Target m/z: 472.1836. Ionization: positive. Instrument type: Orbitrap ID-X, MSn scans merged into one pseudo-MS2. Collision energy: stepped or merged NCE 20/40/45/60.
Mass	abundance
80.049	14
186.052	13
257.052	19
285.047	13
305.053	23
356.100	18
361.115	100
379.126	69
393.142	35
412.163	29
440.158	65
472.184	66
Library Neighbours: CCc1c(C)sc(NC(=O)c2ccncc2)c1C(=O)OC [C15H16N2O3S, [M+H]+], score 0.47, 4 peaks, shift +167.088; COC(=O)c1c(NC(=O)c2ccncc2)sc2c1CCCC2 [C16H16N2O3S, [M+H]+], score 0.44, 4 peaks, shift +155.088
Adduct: [M+H]+
Formula: C25H24F3N3O3
Smiles: COC(=O)C1=C(N)N(c2cccc(C(F)(F)F)c2)C2=C(C(=O)CC(C)(C)C2)C1c1cccnc1
